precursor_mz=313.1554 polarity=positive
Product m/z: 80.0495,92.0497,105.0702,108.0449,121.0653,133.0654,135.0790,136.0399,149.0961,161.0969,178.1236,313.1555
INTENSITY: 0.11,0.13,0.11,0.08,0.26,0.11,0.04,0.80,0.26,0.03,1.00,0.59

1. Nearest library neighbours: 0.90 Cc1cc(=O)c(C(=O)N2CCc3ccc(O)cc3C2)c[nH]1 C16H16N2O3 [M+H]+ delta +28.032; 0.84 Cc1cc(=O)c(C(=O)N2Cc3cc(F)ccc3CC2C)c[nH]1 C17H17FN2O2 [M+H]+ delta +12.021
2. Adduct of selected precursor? [M+H]+
3. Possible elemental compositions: C10H22ClFN6O2 (+1.4 ppm), C18H20N2O3 (+2.3 ppm), C14H24F3O2P (+4.9 ppm), C12H22F2N2O5 (-5.0 ppm), C13H26F2N2S2 (-7.8 ppm); 36 CHNOPSFCl formulas within 10 ppm
4. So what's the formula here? C18H20N2O3
5. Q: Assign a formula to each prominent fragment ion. 178.1236 C11H16NO+, 149.0961 C10H13O+, 136.0399 C7H6NO2+, 133.0654 C9H9O+, 121.0653 C8H9O+, 105.0702 C8H9+, 92.0497 C6H6N+, 80.0495 C5H6N+
6. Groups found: amide; benzene ring; pyridine
7. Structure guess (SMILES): O=C(c1c[nH]c(C)cc1=O)N1CCc2ccc(OCC)cc2C1
8. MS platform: Bruker timsTOF Pro 2
9. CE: 20/40/60 eV combined
10. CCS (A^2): 179.3
